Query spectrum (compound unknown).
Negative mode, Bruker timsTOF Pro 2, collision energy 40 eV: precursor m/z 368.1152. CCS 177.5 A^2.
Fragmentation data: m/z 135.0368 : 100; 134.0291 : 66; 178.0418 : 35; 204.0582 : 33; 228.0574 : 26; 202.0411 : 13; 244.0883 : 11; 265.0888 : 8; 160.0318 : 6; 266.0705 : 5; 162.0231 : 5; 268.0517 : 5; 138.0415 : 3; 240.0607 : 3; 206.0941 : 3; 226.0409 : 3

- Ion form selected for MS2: [M-H]-
- Write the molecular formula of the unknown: C18H16FN5O3
- Best-matching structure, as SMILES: CNC(=O)c1ncoc1C1C2CC1N(C(=O)c1cc(F)cc3[nH]cnc13)C2
